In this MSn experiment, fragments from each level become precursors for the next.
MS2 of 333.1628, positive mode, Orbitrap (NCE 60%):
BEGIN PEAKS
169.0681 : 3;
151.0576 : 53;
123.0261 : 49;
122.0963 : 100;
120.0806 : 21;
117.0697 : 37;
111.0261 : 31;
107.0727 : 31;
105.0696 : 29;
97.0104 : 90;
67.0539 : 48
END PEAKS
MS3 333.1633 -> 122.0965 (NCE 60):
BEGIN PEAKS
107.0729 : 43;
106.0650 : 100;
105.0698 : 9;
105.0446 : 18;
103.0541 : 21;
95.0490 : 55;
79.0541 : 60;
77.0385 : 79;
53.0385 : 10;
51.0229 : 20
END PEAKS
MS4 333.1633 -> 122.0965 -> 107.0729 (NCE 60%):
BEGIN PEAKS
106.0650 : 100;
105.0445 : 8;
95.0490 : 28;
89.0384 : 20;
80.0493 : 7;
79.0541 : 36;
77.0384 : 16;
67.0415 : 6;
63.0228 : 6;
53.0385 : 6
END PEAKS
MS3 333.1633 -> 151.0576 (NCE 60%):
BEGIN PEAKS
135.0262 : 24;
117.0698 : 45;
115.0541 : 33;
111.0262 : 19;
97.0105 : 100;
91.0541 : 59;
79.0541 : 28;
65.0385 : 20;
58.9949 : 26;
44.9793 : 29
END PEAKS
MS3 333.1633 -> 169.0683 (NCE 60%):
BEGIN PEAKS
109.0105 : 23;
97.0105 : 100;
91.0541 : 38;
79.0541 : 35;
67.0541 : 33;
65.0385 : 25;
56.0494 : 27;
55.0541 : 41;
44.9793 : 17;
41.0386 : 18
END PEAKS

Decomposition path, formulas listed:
C18H25N2O2S+ -(C10H13NO2S)-> C8H12N+ -(CH3)-> C7H9N+
C18H25N2O2S+ -(C9H14N2O2)-> C9H11S+
C18H25N2O2S+ -(C9H12N2O)-> C9H13OS+
Question: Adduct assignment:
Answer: [M+H]+
Question: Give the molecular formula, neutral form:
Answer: C18H24N2O2S
Question: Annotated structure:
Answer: Cc1cc(NC(=O)NCCC(CCO)c2cccs2)ccc1C
